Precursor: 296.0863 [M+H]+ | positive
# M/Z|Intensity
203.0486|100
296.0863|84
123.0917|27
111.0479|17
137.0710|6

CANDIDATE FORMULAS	C13H14FN3O2S (-0.2 ppm), C12H16ClF2NO3 (+1.2 ppm), C13H11F6N (-1.8 ppm), C10H15F2N3O3S (-4.1 ppm), C12H13N3O6 (-4.8 ppm); 22 CHNOPSFCl formulas within 5 ppm
FORMULA	C13H14FN3O2S
GROUPS	aniline nitrogen, sulfonamide, benzene ring, imidazole, aryl fluoride
SMILES	c1c(S(=O)(=O)Nc2ccc(F)cc2)nc2n1CCCC2
INSTRUMENT	Orbitrap ID-X
COLLISION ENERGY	20% (normalized)
